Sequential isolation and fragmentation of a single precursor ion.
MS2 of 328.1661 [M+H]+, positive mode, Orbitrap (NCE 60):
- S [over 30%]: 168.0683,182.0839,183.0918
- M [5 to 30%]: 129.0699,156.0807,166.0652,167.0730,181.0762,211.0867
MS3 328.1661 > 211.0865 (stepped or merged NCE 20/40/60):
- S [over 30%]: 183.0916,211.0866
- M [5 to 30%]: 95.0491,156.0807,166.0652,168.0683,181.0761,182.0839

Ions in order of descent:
C18H22N3O3+ -(C5H11NO2)-> C13H11N2O+
{"formula": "C18H21N3O3", "smiles": "c1ccccc1-n1ncc(C(=O)NCC2COCCO2)c1C1CC1"}
